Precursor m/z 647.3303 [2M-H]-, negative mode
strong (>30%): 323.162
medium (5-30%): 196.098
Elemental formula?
C16H24N2O5
Proposed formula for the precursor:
C32H47N4O10-
Fragment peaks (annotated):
323.162 C16H23N2O5-; 196.098 C10H14NO3-
Propose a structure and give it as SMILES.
O=C(O)CC1CN(C(=O)C2CC(=O)N(C3CCCC3)C2)CCO1
What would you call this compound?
2-[4-(1-cyclopentyl-5-oxopyrrolidine-3-carbonyl)morpholin-2-yl]acetic acid
MS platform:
Bruker timsTOF Pro 2
CE:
40 eV
Collision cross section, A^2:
248.8
